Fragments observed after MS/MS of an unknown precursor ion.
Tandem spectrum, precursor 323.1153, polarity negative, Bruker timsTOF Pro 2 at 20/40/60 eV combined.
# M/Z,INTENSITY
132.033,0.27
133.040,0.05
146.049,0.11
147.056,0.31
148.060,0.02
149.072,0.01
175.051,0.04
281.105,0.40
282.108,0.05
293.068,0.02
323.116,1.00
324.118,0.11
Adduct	[M-H]-
Formula	C17H16N4O3
Groups	amide, benzene ring, imidazole
Smiles	CC(=O)Nc1ccc(NC(=O)c2ccc3c(c2)[nH]c(=O)n3C)cc1
